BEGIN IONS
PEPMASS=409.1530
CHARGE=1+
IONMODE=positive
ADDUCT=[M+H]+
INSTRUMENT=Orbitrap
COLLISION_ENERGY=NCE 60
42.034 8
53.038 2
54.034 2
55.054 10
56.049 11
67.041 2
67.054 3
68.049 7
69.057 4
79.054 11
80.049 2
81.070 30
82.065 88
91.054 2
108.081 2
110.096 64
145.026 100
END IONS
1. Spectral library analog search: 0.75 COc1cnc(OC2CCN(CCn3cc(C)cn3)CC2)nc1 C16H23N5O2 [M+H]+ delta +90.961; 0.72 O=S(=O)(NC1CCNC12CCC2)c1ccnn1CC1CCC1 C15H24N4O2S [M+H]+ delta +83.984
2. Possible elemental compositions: C21H20F4N2O2 (-0.9 ppm), C11H21FN10O4S (+1.3 ppm), C10H23ClF2N8O5 (+2.3 ppm), C10H26ClFN8O4S (-3.2 ppm), C14H25F5N4S2 (+4.0 ppm); 85 CHNOPSFCl formulas within 5 ppm
3. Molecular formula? C21H20F4N2O2
4. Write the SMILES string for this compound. O=C(OC1CN2CCC1CC2)N(Cc1cc(F)c(F)c(F)c1)c1cccc(F)c1
5. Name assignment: Tarafenacin
